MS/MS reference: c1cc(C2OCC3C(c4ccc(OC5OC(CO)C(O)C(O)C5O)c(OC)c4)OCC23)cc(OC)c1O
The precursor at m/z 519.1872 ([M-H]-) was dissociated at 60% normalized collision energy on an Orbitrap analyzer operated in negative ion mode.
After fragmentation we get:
179.0349:2 163.0407:2 160.0531:2 151.0401:100 137.0242:2 136.0165:89 122.0374:6 121.0296:4
